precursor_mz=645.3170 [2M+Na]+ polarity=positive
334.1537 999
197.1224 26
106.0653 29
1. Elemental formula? C18H21N3O2
2. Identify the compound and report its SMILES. Cc1noc(-c2ccccc2C(=O)NC2CC23CCCCC3)n1
3. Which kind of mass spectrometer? Bruker timsTOF Pro 2
4. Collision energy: 60 eV
5. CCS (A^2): 251.2
